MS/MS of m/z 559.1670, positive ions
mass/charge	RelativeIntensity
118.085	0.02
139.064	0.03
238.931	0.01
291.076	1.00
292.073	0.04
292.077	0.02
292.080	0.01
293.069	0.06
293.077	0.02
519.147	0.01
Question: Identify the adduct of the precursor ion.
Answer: [2M+Na]+
Question: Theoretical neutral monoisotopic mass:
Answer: 268.0882
Question: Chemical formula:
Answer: C12H16N2O3S
Question: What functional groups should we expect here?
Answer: lactam, sulfonamide, benzene ring
Question: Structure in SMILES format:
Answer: CCNS(=O)(=O)c1ccc(N2CCCC2=O)cc1
Question: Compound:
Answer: N-ethyl-4-(2-oxopyrrolidin-1-yl)benzene-1-sulfonamide
Question: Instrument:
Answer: Bruker timsTOF Pro 2
Question: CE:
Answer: 20/40/60 eV combined
Question: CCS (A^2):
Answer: 220.3
